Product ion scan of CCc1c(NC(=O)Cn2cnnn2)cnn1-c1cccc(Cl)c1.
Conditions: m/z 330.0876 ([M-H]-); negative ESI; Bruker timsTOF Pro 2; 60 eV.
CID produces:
over 30%: 69.0207, 126.0117, 164.0150, 165.0233, 191.0397
5 to 30%: 102.0351, 105.0326, 132.0449, 151.0051, 170.0496, 176.0254, 203.0398
CCS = 180.2
